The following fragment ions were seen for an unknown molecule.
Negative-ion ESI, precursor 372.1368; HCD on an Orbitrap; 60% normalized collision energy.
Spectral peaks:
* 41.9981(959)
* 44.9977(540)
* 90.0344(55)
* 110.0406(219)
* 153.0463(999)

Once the [M+HCOO]- adduct is accounted for, M = 372.1368 - 44.9982 = 327.1386 Da.
Mass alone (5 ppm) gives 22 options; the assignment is C18H18FN3O2, error +0.9 ppm, RDBE 11.
Explained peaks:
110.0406 C6H5FN-, loss of C13H14N2O4
90.0344 C6H4N-, loss of C13H15FN2O4
41.9981 CNO-, loss of C18H19FN2O3; cyanate
Substructures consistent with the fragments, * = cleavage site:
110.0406 *Nc1ccc(F)c(*)c1
Solution: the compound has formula C18H18FN3O2 and SMILES NC(=O)c1cc(NC(=O)NC2(Cc3ccccc3)CC2)ccc1F.
